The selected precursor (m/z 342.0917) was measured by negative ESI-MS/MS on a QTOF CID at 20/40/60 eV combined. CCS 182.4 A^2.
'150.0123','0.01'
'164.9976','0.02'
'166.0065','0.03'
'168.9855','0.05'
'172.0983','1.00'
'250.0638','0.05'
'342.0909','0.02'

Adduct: [M-H]-
Formula: C16H19ClFNO4
Precursor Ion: C16H18ClFNO4-
Fragments: 250.0638 C13H13ClNO2-, 172.0983 C8H14NO3-
Smiles: O=C(O)CCN(CC1CCCO1)C(=O)Cc1c(F)cccc1Cl
